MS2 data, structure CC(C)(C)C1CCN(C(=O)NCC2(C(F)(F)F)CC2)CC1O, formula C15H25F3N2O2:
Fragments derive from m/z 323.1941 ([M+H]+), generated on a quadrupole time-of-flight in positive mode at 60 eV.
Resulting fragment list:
strong (>30%): 77.021 [C3H3F2+] 83.030 103.036 [C5H5F2+] 140.144 [C9H18N+]
medium (5-30%): 82.066 [C5H8N+] 84.082 [C5H10N+] 95.086 [C7H11+] 97.102 [C7H13+]
